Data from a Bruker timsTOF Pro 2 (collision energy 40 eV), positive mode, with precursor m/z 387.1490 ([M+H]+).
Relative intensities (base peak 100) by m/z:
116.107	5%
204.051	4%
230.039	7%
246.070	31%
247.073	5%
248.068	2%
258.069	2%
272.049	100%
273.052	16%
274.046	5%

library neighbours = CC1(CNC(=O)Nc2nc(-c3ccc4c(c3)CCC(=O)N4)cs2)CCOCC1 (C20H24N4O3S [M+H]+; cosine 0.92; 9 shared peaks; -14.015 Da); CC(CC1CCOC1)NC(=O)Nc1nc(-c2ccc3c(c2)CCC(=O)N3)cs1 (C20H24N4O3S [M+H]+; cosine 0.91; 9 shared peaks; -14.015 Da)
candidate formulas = C19H22N4O3S (+1.2 ppm), C15H26F3N2O2PS (+3.2 ppm), C15H28ClFN2O4S (-6.5 ppm); 120 CHNOPSFCl formulas within 10 ppm
formula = C19H22N4O3S
precursor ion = C19H23N4O3S+
smiles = CCC1(CNC(=O)Nc2nc(-c3ccc4c(c3)CCC(=O)N4)cs2)COC1
